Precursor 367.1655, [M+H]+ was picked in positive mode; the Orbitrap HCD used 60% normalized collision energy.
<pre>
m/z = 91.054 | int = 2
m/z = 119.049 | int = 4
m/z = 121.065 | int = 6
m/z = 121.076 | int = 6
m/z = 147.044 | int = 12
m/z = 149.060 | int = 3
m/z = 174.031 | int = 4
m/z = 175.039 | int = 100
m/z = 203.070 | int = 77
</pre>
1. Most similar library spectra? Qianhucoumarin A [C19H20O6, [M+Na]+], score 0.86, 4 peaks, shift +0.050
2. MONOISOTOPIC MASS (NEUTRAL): 366.1580
3. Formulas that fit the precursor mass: C15H27ClF4O3 (-0.7 ppm), C21H22N2O4 (+0.7 ppm), C9H25F2N6O5P (-2.7 ppm), C22H23FN2S (+4.4 ppm); 42 CHNOPSFCl formulas within 5 ppm
4. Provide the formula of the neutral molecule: C21H22N2O4
5. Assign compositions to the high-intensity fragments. 203.070 C12H11O3+, 175.039 C10H7O3+, 174.031 C10H6O3+, 147.044 C9H7O2+, 121.076 C7H9N2+, 121.065 C8H9O+, 119.049 C8H7O+
6. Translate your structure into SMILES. CCOc1ccc2oc(C)c(C(=O)Nc3ccc(N(C)C(C)=O)cc3)c2c1
7. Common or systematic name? 5-ETHOXY-2-METHYL-N-[4-(N-METHYLACETAMIDO)PHENYL]-1-BENZOFURAN-3-CARBOXAMIDE
